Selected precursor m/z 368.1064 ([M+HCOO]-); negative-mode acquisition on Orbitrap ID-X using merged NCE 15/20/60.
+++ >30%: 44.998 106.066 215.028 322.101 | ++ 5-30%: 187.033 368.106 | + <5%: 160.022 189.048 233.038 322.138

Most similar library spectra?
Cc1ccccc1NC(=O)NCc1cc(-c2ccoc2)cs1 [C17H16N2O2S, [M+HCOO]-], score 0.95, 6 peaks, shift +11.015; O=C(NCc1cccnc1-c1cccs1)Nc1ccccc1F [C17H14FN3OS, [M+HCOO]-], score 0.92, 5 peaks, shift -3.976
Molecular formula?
C18H17N3OS
Q: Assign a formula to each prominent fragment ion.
322.101 C18H16N3OS-; 215.028 C11H7N2OS-; 106.066 C7H8N-
Annotation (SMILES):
Cc1cccc(NC(=O)NCc2cncc(-c3ccsc3)c2)c1
